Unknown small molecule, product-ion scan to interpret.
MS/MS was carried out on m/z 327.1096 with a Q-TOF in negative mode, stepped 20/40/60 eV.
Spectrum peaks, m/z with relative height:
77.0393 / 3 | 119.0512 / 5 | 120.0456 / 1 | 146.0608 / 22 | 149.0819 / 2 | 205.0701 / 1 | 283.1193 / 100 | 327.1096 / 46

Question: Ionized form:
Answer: [M-H]-
Question: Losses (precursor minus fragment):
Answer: CO2 (carbon dioxide) to 283.1193
Question: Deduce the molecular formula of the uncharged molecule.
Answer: C16H16N4O4
Question: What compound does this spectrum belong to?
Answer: 4-{[1-(1-methyl-1H-pyrazol-4-yl)-2-oxopyrrolidin-3-yl]carbamoyl}benzoic acid
Question: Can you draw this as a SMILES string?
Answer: Cn1cc(N2CCC(NC(=O)c3ccc(C(=O)O)cc3)C2=O)cn1
